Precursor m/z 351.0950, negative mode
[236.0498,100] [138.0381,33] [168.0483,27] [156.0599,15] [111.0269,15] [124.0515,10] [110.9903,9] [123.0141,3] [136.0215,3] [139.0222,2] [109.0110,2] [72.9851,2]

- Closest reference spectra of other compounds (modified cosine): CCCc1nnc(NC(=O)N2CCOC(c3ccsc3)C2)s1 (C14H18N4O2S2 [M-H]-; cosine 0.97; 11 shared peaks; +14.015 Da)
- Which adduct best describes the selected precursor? [M-H]-
- Formulas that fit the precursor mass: C15H20N4O2S2 (-1.4 ppm), C10H22ClFN2O8 (-7.4 ppm), C15H20F3O4P (-8.1 ppm); 107 CHNOPSFCl formulas within 10 ppm
- Neutral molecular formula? C15H20N4O2S2
- Fragment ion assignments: 236.0498 C10H10N3O2S-; 168.0483 C8H10NOS-; 138.0381 C7H8NS-
- Resolved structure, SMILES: CCCCc1nnc(NC(=O)N2CCOC(c3ccsc3)C2)s1
- MS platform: Bruker timsTOF Pro 2
- Which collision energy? 40 eV
- Collision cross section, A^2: 203.8
